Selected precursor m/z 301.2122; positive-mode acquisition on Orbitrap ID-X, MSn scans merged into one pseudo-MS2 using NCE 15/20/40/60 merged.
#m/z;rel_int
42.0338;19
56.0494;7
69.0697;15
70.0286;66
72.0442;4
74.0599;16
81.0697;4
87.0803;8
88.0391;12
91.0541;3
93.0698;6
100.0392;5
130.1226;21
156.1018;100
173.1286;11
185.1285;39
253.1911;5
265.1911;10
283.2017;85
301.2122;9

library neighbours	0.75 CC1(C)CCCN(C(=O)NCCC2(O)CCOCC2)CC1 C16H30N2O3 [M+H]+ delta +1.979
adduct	[M+H]+
formula	C15H28N2O4
fragments	283.2017 C15H27N2O3+; 185.1285 C9H17N2O2+; 156.1018 C8H14NO2+; 130.1226 C7H16NO+; 70.0286 C3H4NO+
rdbe	3
smiles	CC(C)C1CN(C(=O)NCCC2(O)CCOCC2)CCO1
